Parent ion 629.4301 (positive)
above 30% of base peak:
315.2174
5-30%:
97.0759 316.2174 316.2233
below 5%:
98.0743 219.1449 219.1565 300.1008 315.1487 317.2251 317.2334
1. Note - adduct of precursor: [2M+H]+
2. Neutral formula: C18H26N4O
3. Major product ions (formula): 315.2174 C18H27N4O+, 97.0759 C5H9N2+
4. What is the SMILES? Cc1cc(C)cc(C(C)NC(=O)NC(C)c2cn(C)nc2C)c1
5. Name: 3-[1-(1,3-dimethyl-1H-pyrazol-4-yl)ethyl]-1-[1-(3,5-dimethylphenyl)ethyl]urea
6. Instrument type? Bruker timsTOF Pro 2
7. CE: 20 eV
8. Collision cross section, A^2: 260.0
